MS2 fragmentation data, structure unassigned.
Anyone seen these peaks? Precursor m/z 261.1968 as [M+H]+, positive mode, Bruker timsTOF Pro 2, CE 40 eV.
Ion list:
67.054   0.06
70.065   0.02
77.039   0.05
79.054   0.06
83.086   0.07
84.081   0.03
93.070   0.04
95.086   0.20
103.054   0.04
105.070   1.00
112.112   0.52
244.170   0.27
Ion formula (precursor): C16H25N2O+. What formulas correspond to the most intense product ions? 244.170 C16H22NO+, 112.112 C7H14N+, 105.070 C8H9+, 95.086 C7H11+, 83.086 C6H11+. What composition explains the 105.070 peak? C8H9+. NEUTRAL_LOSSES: H3N (ammonia) to 244.170. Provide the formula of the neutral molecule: C16H24N2O. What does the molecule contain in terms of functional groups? amide; secondary amine; benzene ring; piperidine. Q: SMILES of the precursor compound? Cc1cccc(CC(=O)NCC2NCCCC2C)c1. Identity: 2-(3-methylphenyl)-N-[(3-methylpiperidin-2-yl)methyl]acetamide.
